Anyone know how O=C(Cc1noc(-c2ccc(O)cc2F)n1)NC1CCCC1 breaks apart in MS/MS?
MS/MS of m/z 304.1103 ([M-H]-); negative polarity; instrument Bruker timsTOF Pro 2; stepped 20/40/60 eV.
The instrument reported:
- BIG PEAKS [30-100%]: 152.0153, 304.1106
- MID-SIZE PEAKS [5-30%]: 76.0196, 104.0141, 135.0129, 136.0204, 178.0181, 192.0336, 261.1051
- SMALL PEAKS [0-5%]: 87.0117, 110.0176, 124.0208, 150.0361
Ion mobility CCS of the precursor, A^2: 172.7
